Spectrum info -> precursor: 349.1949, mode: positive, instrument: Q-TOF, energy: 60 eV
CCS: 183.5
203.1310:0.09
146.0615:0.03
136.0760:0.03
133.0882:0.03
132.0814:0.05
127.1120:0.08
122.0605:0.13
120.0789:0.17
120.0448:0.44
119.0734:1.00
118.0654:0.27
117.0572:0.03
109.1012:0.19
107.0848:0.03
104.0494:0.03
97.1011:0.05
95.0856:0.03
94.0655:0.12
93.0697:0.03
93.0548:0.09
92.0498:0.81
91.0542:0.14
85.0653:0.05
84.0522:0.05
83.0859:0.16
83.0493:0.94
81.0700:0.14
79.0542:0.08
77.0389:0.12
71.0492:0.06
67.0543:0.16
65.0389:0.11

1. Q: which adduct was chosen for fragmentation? [M+H]+
2. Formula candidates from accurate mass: C17H22F2N6 (+0.6 ppm), C19H28N2O2S (+1.4 ppm), C19H25FN2O3 (+7.8 ppm); 42 CHNOPSFCl formulas within 10 ppm
3. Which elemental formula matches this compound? C19H28N2O2S
4. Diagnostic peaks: 77.0389 = phenyl
5. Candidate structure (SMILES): CC(CC1CCOCC1)Nc1cccc(C(=O)N2CCSCC2)c1
6. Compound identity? N-[1-(oxan-4-yl)propan-2-yl]-3-(thiomorpholine-4-carbonyl)aniline
